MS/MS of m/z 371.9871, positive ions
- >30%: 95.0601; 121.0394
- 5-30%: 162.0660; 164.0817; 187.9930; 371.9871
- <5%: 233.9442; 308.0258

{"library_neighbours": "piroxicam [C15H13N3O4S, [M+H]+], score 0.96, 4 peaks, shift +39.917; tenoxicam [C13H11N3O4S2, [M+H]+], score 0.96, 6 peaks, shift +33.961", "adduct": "[M+H]+", "neutral_mass": "370.9801", "candidate_formulas": "C12H12Cl2FNO5S (+0.3 ppm), C13H10ClN3O4S2 (-0.8 ppm), C11H6FN5O5S2 (+1.0 ppm), C8H10ClF3NO8P (+3.7 ppm), C9H8F6NO4PS (-4.7 ppm); 68 CHNOPSFCl formulas within 5 ppm", "formula": "C13H10ClN3O4S2", "fragments": "187.9930 C7H7ClNOS+; 164.0817 C8H10N3O+; 162.0660 C8H8N3O+; 121.0394 C6H5N2O+; 95.0601 C5H7N2+", "rdbe": "10", "class": "Amino acids, peptides, and analogues", "smiles": "CN1C(C(=O)Nc2ccccn2)=C(O)c2sc(Cl)cc2S1(=O)=O", "name": "Lornoxicam", "instrument": "Orbitrap ID-X", "collision_energy": "20% (normalized)"}
